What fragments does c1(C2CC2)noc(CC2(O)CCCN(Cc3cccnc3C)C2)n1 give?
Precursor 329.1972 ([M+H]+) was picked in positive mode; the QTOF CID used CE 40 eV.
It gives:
106.0659 | 100 (C7H8N+)
108.0818 | 29 (C7H10N+)
96.0817 | 7 (C6H10N+)
201.1395 | 7 (C13H17N2+)
206.1304 | 6 (C11H16N3O+)
93.0580 | 5 (C6H7N+)
79.0552 | 5 (C6H7+)
77.0396 | 4 (C6H5+)
